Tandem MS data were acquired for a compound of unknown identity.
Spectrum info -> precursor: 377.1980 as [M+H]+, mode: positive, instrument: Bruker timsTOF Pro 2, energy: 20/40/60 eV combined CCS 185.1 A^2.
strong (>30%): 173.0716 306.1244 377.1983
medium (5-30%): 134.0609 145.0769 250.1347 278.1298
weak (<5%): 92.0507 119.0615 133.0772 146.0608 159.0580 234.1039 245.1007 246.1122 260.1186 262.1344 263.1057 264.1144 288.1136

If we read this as [M+H]+, the neutral should be 377.1980 - 1.0073 = 376.1907 Da.
70 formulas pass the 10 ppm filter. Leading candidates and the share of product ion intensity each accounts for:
C22H24N4O2 +2.1 ppm, 99%
C20H29N2O3P -2.3 ppm, 96%
C21H29ClN2O2 -2.7 ppm, 93%
C17H25ClN8 +4.4 ppm, 89%
C22H24N4O2 (+2.1 ppm, RDBE 13) gives the best fit to the product ions.
Explained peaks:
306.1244 C18H16N3O2+, loss of pyrrolidine (C4H9N)
288.1136 C18H14N3O+, loss of C4H11NO
278.1298 C17H16N3O+, loss of C5H9NO
260.1186 C17H14N3+, loss of C5H11NO2
250.1347 C16H16N3+, loss of C6H9NO2
173.0716 C10H9N2O+, loss of C12H16N2O
145.0769 C9H9N2+, loss of C13H16N2O2
134.0609 C8H8NO+, loss of C14H17N3O
119.0615 C7H7N2+, loss of C15H18N2O2
For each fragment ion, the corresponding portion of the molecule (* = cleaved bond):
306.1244 *C(=O)c1c(C)cccc1NCc1cc(=O)n2cccc(C)c2n1
278.1298 *c1c(C)cccc1NCc1cc(=O)n2cccc(C)c2n1
173.0716 *Cc1cc(=O)n2cccc(C)c2n1
134.0609 *Nc1cccc(C)c1C(*)=O
Our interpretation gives 9-methyl-2-({[3-methyl-2-(pyrrolidine-1-carbonyl)phenyl]amino}methyl)-4H-pyrido[1,2-a]pyrimidin-4-one (C22H24N4O2): Cc1cccn2c(=O)cc(CNc3cccc(C)c3C(=O)N3CCCC3)nc12
